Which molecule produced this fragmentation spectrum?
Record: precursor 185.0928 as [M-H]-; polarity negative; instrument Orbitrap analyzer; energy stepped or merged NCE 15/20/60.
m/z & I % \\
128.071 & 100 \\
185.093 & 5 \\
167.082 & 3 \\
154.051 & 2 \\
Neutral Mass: 186.1004
Fragments: 167.082 C8H11N2O2-; 128.071 C6H10NO2-
Neutral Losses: H2O (water) to 167.082
Formula: C8H14N2O3
Rdbe: 3
Groups: carboxylic acid; urea
Smiles: CNC(=O)NC1(C(=O)O)CCCC1
Name: 1-[(methylcarbamoyl)amino]cyclopentane-1-carboxylic acid
